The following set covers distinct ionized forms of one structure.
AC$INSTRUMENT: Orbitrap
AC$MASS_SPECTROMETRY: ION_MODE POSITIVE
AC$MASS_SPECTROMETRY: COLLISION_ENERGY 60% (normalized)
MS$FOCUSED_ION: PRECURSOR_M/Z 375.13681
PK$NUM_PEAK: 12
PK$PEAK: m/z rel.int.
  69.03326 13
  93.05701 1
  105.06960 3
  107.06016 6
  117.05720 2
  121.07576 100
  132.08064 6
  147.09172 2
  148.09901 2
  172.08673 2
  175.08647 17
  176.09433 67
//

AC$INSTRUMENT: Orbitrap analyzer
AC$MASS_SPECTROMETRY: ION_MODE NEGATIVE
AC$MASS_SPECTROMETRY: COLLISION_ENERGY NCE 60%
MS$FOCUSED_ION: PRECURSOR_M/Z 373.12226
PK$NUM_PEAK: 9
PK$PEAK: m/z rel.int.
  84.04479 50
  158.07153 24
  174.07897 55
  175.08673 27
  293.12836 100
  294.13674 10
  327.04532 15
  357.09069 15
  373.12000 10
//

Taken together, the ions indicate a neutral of 374.1295 from 375.13681 as [M+H]+, 374.1295 from 373.12226 as [M-H]-.
Formula	C19H22N2O4S
Fragments	from the [M-H]- precursor, 357.09069 C18H17N2O4S-, 175.08673 C10H11N2O-, 174.07897 C10H10N2O-, 84.04479 C4H6NO-
Smiles	COc1cc(C)c(C)cc1S(=O)(=O)Nc1ccc(N2CCCC2=O)cc1
